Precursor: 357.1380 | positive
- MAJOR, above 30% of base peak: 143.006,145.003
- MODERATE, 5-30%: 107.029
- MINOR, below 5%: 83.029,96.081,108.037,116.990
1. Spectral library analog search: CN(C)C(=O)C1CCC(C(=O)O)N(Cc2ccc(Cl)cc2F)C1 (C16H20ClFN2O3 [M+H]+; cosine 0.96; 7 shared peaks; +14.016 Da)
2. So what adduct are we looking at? [M+H]+
3. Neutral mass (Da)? 356.1303
4. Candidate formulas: C17H22ClFN2O3 (+1.2 ppm), C13H15F3N8O (-3.8 ppm), C15H26F2O3S2 (+4.4 ppm), C12H25ClN4O4S (+6.2 ppm), C14H21F4N2O2P (+8.6 ppm); 79 CHNOPSFCl formulas within 10 ppm
5. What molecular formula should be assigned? C17H22ClFN2O3
6. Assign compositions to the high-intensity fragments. 143.006 C7H5ClF+, 108.037 C7H5F+, 107.029 C7H4F+
7. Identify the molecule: 2-(N-{1-[(2-chloro-4-fluorophenyl)methyl]azepan-4-yl}acetamido)acetic acid
8. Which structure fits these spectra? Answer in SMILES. CC(=O)N(CC(=O)O)C1CCCN(Cc2ccc(F)cc2Cl)CC1
9. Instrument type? Bruker timsTOF Pro 2
10. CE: 60 eV
11. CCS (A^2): 177.8
